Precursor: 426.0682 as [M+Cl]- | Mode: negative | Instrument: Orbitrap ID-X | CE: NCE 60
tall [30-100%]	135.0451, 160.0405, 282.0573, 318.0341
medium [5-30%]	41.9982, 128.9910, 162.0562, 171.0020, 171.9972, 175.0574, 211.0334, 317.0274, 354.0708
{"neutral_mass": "391.0987", "precursor_ion": "C20H19Cl2FNO4-", "fragments": "282.0573 C16H9FNO3-; 160.0405 C9H6NO2-; 135.0451 C8H7O2-", "diagnostic_ions": "41.9982 = cyanate", "formula": "C20H19ClFNO4", "rdbe": "11", "class": "1-benzopyrans", "groups": "amide; ketone; alcohol; benzene ring; aryl fluoride; aryl chloride", "smiles": "CC(=O)c1ccc2c(c1)C(NC(=O)c1ccc(F)c(Cl)c1)C(O)C(C)(C)O2", "name": "Tonabersat"}
